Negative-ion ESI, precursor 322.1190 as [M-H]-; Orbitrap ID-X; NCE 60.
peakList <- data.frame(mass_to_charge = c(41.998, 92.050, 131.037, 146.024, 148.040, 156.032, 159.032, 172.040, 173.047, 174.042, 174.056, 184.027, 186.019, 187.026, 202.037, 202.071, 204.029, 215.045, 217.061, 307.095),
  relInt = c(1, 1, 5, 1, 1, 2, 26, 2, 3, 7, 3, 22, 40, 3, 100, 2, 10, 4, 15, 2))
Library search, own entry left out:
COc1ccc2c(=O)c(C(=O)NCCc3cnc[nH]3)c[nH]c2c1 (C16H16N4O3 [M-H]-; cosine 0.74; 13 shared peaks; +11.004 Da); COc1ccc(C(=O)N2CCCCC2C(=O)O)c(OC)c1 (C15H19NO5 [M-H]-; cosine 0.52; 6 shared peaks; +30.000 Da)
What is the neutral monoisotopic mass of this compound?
323.1270
Write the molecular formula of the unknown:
C18H17N3O3
Annotated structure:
COc1ccc2c(=O)c(C(=O)NCCc3ccccn3)c[nH]c2c1
